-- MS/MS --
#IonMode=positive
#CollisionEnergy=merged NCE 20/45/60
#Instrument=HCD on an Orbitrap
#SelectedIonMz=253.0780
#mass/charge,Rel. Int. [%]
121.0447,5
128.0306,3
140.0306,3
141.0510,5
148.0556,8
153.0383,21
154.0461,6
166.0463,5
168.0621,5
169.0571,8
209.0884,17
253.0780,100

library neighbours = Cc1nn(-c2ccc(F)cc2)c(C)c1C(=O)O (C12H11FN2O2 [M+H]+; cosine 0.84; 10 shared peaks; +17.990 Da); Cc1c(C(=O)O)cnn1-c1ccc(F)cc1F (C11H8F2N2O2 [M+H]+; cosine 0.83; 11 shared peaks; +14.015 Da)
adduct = [M+H]+
formula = C12H10F2N2O2
smiles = Cc1nn(-c2ccc(F)cc2F)c(C)c1C(=O)O
name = 1-(2,4-difluorophenyl)-3,5-dimethyl-1H-pyrazole-4-carboxylic acid
